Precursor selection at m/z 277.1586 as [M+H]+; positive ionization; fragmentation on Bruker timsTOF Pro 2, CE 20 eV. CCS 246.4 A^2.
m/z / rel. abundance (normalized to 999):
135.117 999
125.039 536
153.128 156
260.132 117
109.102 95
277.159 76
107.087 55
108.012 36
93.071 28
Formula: C12H24N2O3S
Smiles: C(CNC(=O)CC(C)C1CCCCC1)S(N)(=O)=O
